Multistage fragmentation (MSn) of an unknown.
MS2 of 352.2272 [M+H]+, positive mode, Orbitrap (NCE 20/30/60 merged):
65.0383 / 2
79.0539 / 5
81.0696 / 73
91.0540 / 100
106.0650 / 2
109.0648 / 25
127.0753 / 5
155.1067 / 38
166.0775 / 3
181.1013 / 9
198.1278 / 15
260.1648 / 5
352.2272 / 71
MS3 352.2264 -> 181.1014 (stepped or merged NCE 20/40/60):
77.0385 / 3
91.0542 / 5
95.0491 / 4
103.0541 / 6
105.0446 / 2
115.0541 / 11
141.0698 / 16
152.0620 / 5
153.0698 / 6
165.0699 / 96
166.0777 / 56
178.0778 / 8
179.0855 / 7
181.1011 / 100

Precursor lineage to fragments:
C23H30NO2+ -(C9H17NO2)-> C14H13+
{"formula": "C23H29NO2", "smiles": "c1cccc(CN(Cc2ccccc2)C2CCC(C(=O)OCC)CC2)c1", "name": "ethyl 4-(dibenzylamino)cyclohexanecarboxylate"}
